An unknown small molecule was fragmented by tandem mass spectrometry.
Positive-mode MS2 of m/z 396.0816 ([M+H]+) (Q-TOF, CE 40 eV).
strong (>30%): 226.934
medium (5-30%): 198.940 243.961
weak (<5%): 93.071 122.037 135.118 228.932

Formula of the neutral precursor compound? C18H22BrNO4. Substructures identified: amide; benzene ring; aryl bromide. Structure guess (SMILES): O=C(NCC1(C2CCCCO2)CCC1)c1cc2c(cc1Br)OCO2. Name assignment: 6-bromo-N-{[1-(oxan-2-yl)cyclobutyl]methyl}-1,3-dioxaindane-5-carboxamide.
